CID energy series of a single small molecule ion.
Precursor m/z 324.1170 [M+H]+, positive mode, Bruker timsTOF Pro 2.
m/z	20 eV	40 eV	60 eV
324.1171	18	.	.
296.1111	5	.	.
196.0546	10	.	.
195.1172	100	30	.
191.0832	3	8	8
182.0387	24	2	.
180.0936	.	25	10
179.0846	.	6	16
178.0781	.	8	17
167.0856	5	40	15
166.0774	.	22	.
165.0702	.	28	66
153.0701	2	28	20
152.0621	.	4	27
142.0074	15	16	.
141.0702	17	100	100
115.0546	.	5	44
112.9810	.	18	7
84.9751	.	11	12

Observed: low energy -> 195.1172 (C15H15+) base peak; high energy -> 141.0702 (C11H9+) base peak.
Write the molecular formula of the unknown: C18H17N3OS. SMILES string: O=C(c1csnn1)N1CCCC1Cc1cccc2ccccc12.
